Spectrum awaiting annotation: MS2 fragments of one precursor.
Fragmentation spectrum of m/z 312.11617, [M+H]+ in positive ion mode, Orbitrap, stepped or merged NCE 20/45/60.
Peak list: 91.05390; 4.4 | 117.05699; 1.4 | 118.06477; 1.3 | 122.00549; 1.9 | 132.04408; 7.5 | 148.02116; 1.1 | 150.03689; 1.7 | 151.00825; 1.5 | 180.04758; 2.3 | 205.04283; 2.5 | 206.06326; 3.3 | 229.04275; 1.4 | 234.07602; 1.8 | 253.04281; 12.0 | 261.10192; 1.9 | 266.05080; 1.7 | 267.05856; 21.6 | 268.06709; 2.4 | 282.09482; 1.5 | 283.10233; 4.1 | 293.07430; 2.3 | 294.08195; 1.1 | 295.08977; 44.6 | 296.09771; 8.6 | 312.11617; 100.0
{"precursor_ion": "C17H18N3OS+", "diagnostic_ions": "91.05390 = benzyl/tropylium", "formula": "C17H17N3OS", "smiles": "Nn1c(Cc2ccccc2)nc2sc3c(c2c1=O)CCCC3"}
